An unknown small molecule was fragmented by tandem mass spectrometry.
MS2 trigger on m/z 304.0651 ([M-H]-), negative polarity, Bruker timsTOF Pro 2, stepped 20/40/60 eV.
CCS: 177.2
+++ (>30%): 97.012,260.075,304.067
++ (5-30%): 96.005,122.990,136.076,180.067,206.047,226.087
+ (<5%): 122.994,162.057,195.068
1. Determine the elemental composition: C15H15NO4S
2. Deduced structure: COCc1cc(NC(=O)Cc2cccs2)cc(C(=O)O)c1
